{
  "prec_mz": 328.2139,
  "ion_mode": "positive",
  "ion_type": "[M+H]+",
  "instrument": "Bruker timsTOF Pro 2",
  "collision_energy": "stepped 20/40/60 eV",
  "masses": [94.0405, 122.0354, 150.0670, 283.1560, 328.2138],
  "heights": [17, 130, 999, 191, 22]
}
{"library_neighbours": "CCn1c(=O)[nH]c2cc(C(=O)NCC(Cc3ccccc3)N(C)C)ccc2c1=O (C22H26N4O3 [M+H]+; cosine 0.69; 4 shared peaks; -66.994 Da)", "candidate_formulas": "C18H25N5O (+2.2 ppm), C13H25F4N5 (+6.2 ppm), C17H29NO5 (+6.3 ppm); 17 CHNOPSFCl formulas within 10 ppm", "formula": "C18H25N5O", "neutral_losses": "C2H7N (dimethylamine or ethylamine) to 283.1560", "groups": "amide, tertiary amine, benzene ring, pyrazole", "smiles": "Cc1ccc(C(CNC(=O)c2cnn3c2NCCC3)N(C)C)cc1"}
